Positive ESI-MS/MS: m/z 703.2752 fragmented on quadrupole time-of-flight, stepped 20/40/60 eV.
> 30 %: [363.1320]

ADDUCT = [2M+Na]+
FORMULA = C19H20N2O4
PRECURSOR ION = C38H40N4NaO8+
